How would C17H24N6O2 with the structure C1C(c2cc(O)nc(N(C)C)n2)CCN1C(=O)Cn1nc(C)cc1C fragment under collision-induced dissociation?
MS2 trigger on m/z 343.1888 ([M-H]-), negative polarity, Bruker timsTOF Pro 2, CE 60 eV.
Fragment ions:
# tall (> 30 %)
164.083 [C8H10N3O-]	207.124 [C10H15N4O-]
# medium (5–30 %)
121.040 [C6H5N2O-]	151.075	178.098 [C9H12N3O-]	205.109 [C10H13N4O-]
# short (≤ 5 %)
134.048
